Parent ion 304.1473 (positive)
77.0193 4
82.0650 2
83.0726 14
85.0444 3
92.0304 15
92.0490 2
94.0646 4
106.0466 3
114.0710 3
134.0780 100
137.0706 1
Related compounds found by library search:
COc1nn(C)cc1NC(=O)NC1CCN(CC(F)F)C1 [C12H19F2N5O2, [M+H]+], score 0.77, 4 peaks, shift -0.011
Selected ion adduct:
[M+H]+
Give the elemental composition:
C13H19F2N3O3
What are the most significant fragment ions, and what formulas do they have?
134.0780 C6H10F2N+; 94.0646 C6H8N+; 92.0304 C3H4F2N+; 85.0444 C5H6F+; 83.0726 C5H9N+; 77.0193 C3H3F2+
Which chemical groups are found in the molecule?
methoxy; tertiary amine; pyrrolidine
Structure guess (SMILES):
COC1(c2nnc(CN3CCCC3C(F)F)o2)CCOC1
Which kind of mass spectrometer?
Bruker timsTOF Pro 2
Collision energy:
60 eV
Collision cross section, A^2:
169.8
